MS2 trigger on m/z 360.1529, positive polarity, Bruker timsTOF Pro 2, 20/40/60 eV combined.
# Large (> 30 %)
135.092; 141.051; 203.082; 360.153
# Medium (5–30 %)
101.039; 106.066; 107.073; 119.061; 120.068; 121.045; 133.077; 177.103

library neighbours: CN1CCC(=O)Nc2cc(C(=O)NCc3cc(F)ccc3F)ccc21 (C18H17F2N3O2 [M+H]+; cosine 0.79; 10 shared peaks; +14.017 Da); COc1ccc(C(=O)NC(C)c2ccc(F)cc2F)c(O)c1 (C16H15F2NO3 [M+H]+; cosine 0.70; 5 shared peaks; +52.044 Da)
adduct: [M+H]+
neutral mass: 359.1445
formula: C19H19F2N3O2
precursor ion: C19H20F2N3O2+
fragments: 203.082 C11H11N2O2+; 141.051 C8H7F2+; 135.092 C8H11N2+
smiles: CN1CCC(=O)Nc2cc(C(=O)NCCc3c(F)cccc3F)ccc21
